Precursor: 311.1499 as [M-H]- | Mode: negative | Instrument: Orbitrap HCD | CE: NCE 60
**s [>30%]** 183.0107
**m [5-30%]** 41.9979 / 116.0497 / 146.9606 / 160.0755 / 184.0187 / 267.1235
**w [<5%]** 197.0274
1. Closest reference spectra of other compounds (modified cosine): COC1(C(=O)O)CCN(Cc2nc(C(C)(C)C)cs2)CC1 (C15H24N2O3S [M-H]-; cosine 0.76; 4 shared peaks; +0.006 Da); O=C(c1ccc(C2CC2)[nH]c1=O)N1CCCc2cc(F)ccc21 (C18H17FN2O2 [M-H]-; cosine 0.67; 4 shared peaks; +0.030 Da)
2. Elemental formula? C17H20N4O2
3. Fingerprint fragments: 41.9979 = cyanate
4. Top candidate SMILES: CC(=O)N1CCc2cc(C(=O)Nc3c(C)c(C)nn3C)ccc21
